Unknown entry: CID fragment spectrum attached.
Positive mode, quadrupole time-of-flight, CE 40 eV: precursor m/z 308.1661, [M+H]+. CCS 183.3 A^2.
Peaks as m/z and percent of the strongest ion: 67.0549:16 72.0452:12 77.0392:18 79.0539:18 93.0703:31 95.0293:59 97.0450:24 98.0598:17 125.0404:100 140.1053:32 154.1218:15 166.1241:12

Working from [M+H]+: M = 308.1661 - 1.0073 = 307.1588 Da.
Accurate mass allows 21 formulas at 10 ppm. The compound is C17H22FNO3 (+1.5 ppm, 7 rings plus double bonds).
Major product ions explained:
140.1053 C8H14NO+, loss of C9H9FO2
125.0404 C7H6FO+, loss of C10H17NO2
98.0598 C5H8NO+, loss of C12H15FO2
97.0450 C6H6F+, loss of C11H17NO3
95.0293 C6H4F+, loss of C11H19NO3
93.0703 C7H9+, loss of C10H14FNO3
79.0539 C6H7+, loss of C11H16FNO3
Fragment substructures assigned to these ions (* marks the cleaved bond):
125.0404 *COc1cccc(F)c1
97.0450 *c1cccc(F)c1
95.0293 *c1cccc(F)c1
79.0539 *c1cccc(*)c1
Taken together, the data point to 2-(3-fluorophenoxy)-1-{3-[(oxan-4-yl)methyl]azetidin-1-yl}ethan-1-one (C17H22FNO3; O=C(COc1cccc(F)c1)N1CC(CC2CCOCC2)C1).
